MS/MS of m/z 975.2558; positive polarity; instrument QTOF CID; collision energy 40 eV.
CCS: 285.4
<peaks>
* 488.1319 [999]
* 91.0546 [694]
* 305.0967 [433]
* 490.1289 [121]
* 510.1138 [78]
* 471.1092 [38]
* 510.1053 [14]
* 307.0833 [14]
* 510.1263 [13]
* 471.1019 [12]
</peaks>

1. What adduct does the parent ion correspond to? [2M+H]+
2. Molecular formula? C23H25N3O5S2
3. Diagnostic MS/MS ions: 91.0546 = benzyl/tropylium
4. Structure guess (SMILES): O=S(N)(=O)c1ccc(C(C)NC(=O)c2cc(S(=O)(=O)NCc3ccccc3)ccc2C)cc1
